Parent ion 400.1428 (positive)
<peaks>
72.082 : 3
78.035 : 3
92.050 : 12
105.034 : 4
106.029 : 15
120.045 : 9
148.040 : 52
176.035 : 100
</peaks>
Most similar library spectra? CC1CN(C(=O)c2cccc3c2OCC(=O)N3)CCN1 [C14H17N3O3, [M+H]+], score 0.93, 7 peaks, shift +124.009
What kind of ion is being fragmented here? [M+H]+
Possible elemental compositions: C21H22ClN3O3 (+1.4 ppm), C9H22ClF4N9S (+2.9 ppm), C16H28ClFNO5P (-5.6 ppm), C10H24ClF2N5O7 (+5.7 ppm), C16H28ClF2N3S2 (-6.5 ppm); 135 CHNOPSFCl formulas within 10 ppm
Proposed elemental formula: C21H22ClN3O3
MS2 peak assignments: 176.035 C9H6NO3+; 148.040 C8H6NO2+; 106.029 C6H4NO+
The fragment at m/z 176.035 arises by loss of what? C12H17ClN2
Hydrogen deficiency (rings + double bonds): 12
Please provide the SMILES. O=C1COc2cc(C(=O)NCC(c3cccc(Cl)c3)N3CCCC3)ccc2N1
Which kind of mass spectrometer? Bruker timsTOF Pro 2
CE: 60 eV
Collision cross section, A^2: 199.8
